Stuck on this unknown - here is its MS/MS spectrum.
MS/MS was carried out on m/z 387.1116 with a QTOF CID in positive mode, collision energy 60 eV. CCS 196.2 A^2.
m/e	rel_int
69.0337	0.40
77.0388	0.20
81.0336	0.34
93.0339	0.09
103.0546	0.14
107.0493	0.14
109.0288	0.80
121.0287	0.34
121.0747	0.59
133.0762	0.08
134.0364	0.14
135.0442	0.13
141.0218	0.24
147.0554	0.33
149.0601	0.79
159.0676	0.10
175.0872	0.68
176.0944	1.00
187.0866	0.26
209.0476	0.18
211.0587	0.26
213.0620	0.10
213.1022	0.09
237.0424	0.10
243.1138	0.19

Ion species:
[M+H]+
Neutral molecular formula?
C20H19ClN2O4
Functional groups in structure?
amide, lactam, benzene ring, aryl chloride
Output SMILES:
CC1Oc2ccccc2OC1C(=O)Nc1ccc(N2CCCC2=O)c(Cl)c1
